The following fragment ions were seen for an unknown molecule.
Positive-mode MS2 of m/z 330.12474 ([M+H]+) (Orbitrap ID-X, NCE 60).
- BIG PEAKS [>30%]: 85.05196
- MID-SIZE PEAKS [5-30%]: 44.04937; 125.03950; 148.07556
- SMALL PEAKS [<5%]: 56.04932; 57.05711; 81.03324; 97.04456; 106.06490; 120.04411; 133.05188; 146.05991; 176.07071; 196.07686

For [M+H]+ the neutral molecule weighs 330.12474 - 1.0073 = 329.1175.
28 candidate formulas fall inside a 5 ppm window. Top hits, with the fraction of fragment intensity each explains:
C17H16FN3O3 -0.3 ppm, 100%
C12H17ClFN7O +2.3 ppm, 100%
C14H17F2N3O4 -3.8 ppm, 100%
C10H13F2N9O2 +4.4 ppm, 100%
Same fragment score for C17H16FN3O3 and C14H17F2N3O4; reported formula C17H16FN3O3 (error -0.3 ppm, RDBE 11).
The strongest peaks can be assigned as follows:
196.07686 C10H11FNO2+, loss of C7H6N2O
148.07556 C9H10NO+, loss of C8H7FN2O2
125.03950 C7H6FO+, loss of C10H11N3O2
85.05196 C4H7NO+, loss of C13H10FN2O2
44.04937 C2H6N+, loss of C15H11FN2O3
Structural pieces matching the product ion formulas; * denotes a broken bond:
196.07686 *CCNC(=O)COc1ccccc1F
125.03950 *COc1ccccc1F
85.05196 *CCNC(=O)C*
Best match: O=C(COc1ccccc1F)NCCn1cc(-c2ccoc2)cn1 [C17H16FN3O3]
